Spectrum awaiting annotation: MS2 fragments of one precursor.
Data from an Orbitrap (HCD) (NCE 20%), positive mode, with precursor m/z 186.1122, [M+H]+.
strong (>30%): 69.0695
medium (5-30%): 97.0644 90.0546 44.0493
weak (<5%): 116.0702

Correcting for [M+H]+, the parent compound comes out at 186.1122 - 1.0073 = 185.1049 Da.
At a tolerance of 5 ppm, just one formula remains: C9H15NO3, with -1.5 ppm error and an RDBE of 3.
Breaking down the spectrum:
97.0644 C6H9O+, loss of C3H7NO2
90.0546 C3H8NO2+, loss of C6H8O
69.0695 C5H9+, loss of C4H7NO3
44.0493 C2H6N+, loss of C7H10O3
Everything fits CC(NC(=O)C1CCCC1)C(=O)O, a C9H15NO3 molecule.
